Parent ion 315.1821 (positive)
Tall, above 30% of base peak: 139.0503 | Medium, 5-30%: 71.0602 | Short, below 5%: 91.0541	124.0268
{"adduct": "[M+H]+", "formula": "C17H22N4O2", "rdbe": "9", "groups": "amide, methoxy, tertiary amine, benzene ring, piperazine, pyrazole", "smiles": "COc1nn(C)cc1C(=O)N1CCN(Cc2ccccc2)CC1", "instrument": "Orbitrap ID-X", "collision_energy": "60% (normalized)"}
